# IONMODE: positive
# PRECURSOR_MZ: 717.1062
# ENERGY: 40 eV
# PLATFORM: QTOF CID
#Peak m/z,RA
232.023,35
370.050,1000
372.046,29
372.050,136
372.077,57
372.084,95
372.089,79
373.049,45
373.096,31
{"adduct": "[2M+Na]+", "formula": "C14H18ClNO5S"}
